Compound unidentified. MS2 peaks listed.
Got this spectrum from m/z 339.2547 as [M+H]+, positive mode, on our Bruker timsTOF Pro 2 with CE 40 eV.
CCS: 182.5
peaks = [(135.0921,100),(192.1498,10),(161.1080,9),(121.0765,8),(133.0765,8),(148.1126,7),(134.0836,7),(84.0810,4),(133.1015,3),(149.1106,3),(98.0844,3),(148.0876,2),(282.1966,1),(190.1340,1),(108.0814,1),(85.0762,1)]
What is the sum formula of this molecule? C21H30N4. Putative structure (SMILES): N(Cc1ccc(N2CCN(C)CC2)nc1)C(C)c1ccc(C)cc1C.
